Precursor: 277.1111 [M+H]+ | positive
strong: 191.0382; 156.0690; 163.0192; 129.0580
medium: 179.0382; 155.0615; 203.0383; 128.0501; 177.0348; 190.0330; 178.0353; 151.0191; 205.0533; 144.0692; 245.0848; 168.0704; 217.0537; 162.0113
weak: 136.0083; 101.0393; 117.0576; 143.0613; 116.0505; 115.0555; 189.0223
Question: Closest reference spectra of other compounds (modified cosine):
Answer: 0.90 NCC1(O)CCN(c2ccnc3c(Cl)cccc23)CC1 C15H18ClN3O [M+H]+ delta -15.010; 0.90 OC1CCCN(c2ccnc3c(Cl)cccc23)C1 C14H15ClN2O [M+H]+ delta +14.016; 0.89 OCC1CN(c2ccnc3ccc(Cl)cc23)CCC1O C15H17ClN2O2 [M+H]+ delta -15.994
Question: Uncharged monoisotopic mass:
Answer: 276.1029
Question: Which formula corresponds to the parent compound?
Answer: C15H17ClN2O
Question: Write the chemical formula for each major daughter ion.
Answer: 245.0848 C14H14ClN2+, 205.0533 C11H10ClN2+, 203.0383 C11H8ClN2+, 191.0382 C10H8ClN2+, 179.0382 C9H8ClN2+, 156.0690 C10H8N2+, 129.0580 C9H7N+, 128.0501 C9H6N+
Question: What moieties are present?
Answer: alcohol, benzene ring, pyridine, piperidine, aryl chloride
Question: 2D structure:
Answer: OCC1CCN(c2ccnc3cc(Cl)ccc23)CC1
Question: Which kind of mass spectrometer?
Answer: Bruker timsTOF Pro 2
Question: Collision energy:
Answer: 60 eV
Question: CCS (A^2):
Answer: 163.5
